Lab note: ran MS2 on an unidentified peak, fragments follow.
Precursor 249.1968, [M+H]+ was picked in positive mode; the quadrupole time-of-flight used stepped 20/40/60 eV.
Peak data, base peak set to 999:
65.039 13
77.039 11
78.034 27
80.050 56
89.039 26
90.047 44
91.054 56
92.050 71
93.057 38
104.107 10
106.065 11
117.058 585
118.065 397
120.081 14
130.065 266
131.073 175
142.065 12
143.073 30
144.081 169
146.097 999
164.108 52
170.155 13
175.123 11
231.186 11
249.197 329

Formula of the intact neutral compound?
C15H24N2O
Inferred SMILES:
CC(C)C(O)CNC(c1ccccn1)C1CCC1
